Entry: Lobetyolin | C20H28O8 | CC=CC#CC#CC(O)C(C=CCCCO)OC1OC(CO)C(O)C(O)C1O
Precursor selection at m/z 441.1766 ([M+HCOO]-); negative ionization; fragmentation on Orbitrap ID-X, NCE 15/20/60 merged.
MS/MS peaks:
'44.9978' '93'
'59.0134' '36'
'89.0241' '62'
'143.0709' '56'
'159.0810' '55'
'179.0560' '100'
'185.0968' '98'
'215.1074' '76'
